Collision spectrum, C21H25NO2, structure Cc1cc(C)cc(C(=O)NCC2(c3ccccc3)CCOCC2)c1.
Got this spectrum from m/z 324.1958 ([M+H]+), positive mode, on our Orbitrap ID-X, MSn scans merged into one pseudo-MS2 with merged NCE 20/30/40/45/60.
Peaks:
51.0229 13 C4H3+
53.0385 7 C4H5+
64.0181 3
77.0384 22 C6H5+
79.0540 48 C6H7+
95.0490 44 C6H7O+
103.0540 26 C8H7+
105.0696 52 C8H9+
107.0853 4 C8H11+
123.0802 32
132.0555 3 C9H8O+
133.0647 100
136.0504 8
148.0868 7 C10H12O+
149.0946 5 C10H13O+
150.0914 4
161.0820 7 C10H11NO+
164.1182 30 C11H16O+
187.0977 74 C12H13NO+
324.1943 35 C21H26NO2+
